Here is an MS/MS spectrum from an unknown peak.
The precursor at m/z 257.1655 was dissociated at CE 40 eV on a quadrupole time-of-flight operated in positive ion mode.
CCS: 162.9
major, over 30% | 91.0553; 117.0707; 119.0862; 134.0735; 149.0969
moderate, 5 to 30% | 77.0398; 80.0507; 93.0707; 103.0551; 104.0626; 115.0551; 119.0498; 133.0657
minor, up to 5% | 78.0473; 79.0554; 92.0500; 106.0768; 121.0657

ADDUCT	[M+H]+
FORMULA	C16H20N2O
SMILES	COc1ccc(C)cc1CCNCc1ccncc1
